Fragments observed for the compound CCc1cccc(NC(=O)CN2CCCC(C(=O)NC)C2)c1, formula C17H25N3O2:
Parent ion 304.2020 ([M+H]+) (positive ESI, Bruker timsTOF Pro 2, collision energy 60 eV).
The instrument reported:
+++, over 30% | 84.0812 [C5H10N+]	96.0812 [C6H10N+]	112.0761 [C6H10NO+]	124.0760 [C7H10NO+]
++, 5 to 30% | 67.0551 [C5H7+]	68.0501 [C4H6N+]	70.0653 [C4H8N+]	81.0338 [C5H5O+]	94.0652 [C6H8N+]	98.0967 [C6H12N+]	134.0969 [C9H12N+]	155.1182 [C8H15N2O+]
+, up to 5% | 79.0548 [C6H7+]	81.0582 [C5H7N+]	106.0653 [C7H8N+]
